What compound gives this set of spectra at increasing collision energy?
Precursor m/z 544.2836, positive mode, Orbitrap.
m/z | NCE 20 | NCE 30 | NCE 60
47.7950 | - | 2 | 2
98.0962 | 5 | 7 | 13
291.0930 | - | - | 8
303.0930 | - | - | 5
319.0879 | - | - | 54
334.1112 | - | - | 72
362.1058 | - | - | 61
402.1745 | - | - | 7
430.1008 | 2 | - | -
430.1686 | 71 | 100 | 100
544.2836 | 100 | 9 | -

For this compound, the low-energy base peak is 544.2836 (C27H36F2N7O3+) and the high-energy base peak is 430.1686 (C21H22F2N5O3+).
1. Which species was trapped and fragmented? [M+H]+
2. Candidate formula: C27H35F2N7O3
3. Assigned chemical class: Organoheterocyclic compounds / Pyrimidodiazepines
4. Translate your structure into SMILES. COc1cc(C(=O)NC2CCN(C)CC2)ccc1Nc1ncc2c(n1)N(C1CCCC1)CC(F)(F)C(=O)N2C
